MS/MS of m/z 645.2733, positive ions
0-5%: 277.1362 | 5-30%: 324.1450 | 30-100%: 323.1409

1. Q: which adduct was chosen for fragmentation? [2M+H]+
2. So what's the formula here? C16H19FN2O4
3. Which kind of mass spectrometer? Bruker timsTOF Pro 2
4. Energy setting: 40 eV
5. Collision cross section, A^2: 248.5
